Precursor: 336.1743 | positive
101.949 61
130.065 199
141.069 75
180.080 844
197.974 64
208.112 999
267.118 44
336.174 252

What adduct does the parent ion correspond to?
[M+H-H2O]+
Elemental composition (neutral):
C25H23NO
What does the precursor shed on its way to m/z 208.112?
C10H8
Which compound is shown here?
(R)-DI-2-NAPHTHYLPROLINOL
Resolved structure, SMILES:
OC(c1ccc2ccccc2c1)(c1ccc2ccccc2c1)C1CCCN1
Which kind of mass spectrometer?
Orbitrap ID-X
Which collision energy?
NCE 45%
